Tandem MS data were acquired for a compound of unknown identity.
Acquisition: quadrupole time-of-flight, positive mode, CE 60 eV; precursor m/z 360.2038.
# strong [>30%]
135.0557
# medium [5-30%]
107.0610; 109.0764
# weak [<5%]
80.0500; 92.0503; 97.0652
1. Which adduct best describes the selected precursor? [M+H]+
2. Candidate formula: C18H25N5O3
3. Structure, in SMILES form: Cc1ccncc1NC(=O)NC(c1nc(C(C)C)no1)C1CCOCC1
